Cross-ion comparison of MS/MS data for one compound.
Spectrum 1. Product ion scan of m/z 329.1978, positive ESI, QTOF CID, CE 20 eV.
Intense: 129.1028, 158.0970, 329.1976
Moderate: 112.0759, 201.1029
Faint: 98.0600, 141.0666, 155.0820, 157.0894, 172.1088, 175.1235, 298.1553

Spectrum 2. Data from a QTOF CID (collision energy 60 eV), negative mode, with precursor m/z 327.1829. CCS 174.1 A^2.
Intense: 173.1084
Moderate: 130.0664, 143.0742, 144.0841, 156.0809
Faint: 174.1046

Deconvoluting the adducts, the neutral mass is 328.1905 from 329.1978 as [M+H]+, 328.1902 from 327.1829 as [M-H]-.
1. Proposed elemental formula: C18H24N4O2
2. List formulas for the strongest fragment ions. from the [M+H]+ precursor, 201.1029 C12H13N2O+, 175.1235 C11H15N2+, 158.0970 C11H12N+, 129.1028 C6H13N2O+, 112.0759 C6H10NO+
3. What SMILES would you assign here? c1(C)cccc2c(CCNC(=O)NC3CCC(=O)N(C)C3)c[nH]c12
